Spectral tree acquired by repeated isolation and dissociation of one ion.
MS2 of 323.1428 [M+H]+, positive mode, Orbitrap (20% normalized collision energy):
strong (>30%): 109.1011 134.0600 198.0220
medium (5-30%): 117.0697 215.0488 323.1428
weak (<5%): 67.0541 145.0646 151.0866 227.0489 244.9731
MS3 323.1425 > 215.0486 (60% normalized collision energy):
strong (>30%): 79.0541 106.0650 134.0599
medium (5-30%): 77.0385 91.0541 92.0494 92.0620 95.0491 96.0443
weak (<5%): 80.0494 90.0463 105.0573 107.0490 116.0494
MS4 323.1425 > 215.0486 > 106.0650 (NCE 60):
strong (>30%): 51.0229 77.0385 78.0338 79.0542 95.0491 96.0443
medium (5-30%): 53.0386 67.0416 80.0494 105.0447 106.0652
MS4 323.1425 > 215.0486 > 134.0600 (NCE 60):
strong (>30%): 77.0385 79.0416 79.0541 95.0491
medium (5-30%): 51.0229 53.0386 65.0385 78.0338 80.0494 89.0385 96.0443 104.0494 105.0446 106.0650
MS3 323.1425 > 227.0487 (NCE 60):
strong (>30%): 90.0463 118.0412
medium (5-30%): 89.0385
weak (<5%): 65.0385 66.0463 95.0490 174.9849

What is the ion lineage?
C16H23N2O3S+ -(C8H12)-> C8H11N2O3S+ -(CH3NO3S)-> C7H8N+
C16H23N2O3S+ -(C8H12)-> C8H11N2O3S+ -(H3NO2S)-> C8H8NO+
C16H23N2O3S+ -(C7H12)-> C9H11N2O3S+
Deduce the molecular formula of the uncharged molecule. C16H22N2O3S
Annotation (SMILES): c1(C(=O)NC2CC23CCCCC3)cccc(CS(N)(=O)=O)c1
